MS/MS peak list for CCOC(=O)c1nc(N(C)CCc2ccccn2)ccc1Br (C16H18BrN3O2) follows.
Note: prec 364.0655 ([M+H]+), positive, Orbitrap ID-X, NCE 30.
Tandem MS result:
peak_mz,I (%),Ion
106.065,100.0,C7H8N+
184.971,4.9,C6H6BrN2+
230.977,28.5,C7H8BrN2O2+
259.008,14.3,C9H12BrN2O2+
271.008,2.6,C10H12BrN2O2+
